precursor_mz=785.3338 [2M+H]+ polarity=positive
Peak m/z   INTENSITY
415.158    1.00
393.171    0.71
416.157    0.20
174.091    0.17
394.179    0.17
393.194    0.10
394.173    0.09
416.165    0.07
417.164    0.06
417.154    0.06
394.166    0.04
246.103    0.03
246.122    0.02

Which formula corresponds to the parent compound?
C22H21FN4O2
Report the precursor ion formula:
C44H43F2N8O4+
What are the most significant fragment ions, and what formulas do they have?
174.091 C11H12NO+
SMILES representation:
C1Cc2cc(C(C)NC(=O)c3cc(C)n(-c4ccc(F)cc4)n3)ccc2NC1=O
Instrument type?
Bruker timsTOF Pro 2
Energy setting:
20 eV
CCS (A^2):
282.8
